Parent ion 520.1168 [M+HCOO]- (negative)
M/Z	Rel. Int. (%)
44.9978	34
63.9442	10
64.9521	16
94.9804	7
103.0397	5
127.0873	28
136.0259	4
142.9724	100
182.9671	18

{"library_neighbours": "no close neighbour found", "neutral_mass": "475.1189", "formula": "C20H30ClN3O2S3", "smiles": "CN(C)CCSSCCNC(=O)C1CCN(C(=O)CSc2ccc(Cl)cc2)CC1", "name": "6H05", "instrument": "Orbitrap ID-X", "collision_energy": "NCE 60"}
